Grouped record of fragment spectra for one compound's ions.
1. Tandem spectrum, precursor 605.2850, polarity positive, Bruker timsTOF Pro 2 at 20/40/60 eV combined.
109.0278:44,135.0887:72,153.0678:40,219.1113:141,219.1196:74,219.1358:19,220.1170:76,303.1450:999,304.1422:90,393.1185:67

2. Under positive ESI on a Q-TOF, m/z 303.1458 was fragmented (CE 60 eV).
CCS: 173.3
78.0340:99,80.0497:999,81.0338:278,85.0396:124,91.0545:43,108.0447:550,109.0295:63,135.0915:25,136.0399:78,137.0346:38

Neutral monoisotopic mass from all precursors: 302.1389 from 605.2850 as [2M+H]+, 302.1385 from 303.1458 as [M+H]+.
Identify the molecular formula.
C15H18N4O3
What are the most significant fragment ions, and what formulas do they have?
from the [2M+H]+ precursor, 303.1450 C15H19N4O3+; 153.0678 C7H9N2O2+; 109.0278 C6H5O2+
SMILES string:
O=C(NC1CCCC1Oc1cn[nH]c1)c1ocnc1C1CC1
